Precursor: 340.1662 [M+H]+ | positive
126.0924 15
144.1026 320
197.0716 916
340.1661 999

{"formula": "C19H21N3O3", "precursor_ion": "C19H22N3O3+", "fragments": "197.0716 C12H9N2O+; 144.1026 C7H14NO2+", "smiles": "O=C(O)CC1CCCN(C(=O)Nc2ccnc(-c3ccccc3)c2)C1", "instrument": "Bruker timsTOF Pro 2", "collision_energy": "20 eV", "ccs": "183.1"}
